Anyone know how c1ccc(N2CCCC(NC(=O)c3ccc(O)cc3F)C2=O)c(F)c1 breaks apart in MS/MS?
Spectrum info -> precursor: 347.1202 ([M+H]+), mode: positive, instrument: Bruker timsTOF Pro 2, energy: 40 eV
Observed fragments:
139.019=100[C7H4FO2+]  164.088=88  191.099=15  209.109=12[C11H14FN2O+]  70.065=11[C4H8N+]  124.056=6[C7H7FN+]  192.082=4[C11H11FNO+]  83.029=4[C5H4F+]  111.024=3[C6H4FO+]  122.040=3[C7H5FN+]
CCS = 177.4
